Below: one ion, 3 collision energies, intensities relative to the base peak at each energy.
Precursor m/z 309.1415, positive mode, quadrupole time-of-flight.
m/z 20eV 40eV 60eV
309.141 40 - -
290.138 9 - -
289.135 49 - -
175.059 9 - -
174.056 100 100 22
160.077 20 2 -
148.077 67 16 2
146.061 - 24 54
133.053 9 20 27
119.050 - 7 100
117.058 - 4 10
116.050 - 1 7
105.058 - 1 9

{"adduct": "[M+H]+", "fragments": "289.135 C16H18FN2O2+, 174.056 C10H8NO2+", "formula": "C16H18F2N2O2", "smiles": "N(CC1CCCC1(F)F)C(=O)c1cc2cc(OC)ccc2[nH]1"}
